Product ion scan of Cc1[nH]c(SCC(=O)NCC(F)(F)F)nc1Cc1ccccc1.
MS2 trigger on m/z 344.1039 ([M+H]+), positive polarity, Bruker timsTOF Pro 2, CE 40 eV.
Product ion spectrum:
203.064 (100), 204.072 (91), 144.081 (21), 245.076 (13), 186.038 (13), 162.039 (10), 139.033 (9), 217.080 (9), 189.049 (8), 126.025 (7), 91.055 (6), 127.033 (5), 117.070 (5), 128.050 (4)
Ion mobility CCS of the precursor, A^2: 177.8
